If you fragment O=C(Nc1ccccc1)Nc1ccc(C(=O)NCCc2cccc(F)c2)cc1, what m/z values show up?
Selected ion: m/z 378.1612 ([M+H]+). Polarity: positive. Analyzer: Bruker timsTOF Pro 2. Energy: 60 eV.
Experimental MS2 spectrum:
INTENSE, above 30% of base peak: 77.039 [C6H5+] 90.034 [C6H4N+] 92.050 [C6H6N+] 103.055 [C8H7+] 120.045 [C7H6NO+] 146.024 [C8H4NO2+]
MODERATE, 5-30%: 65.039 94.065 [C6H8N+] 118.029 [C7H4NO+] 123.060 [C8H8F+]
FAINT, below 5%: 102.047
CCS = 199.3
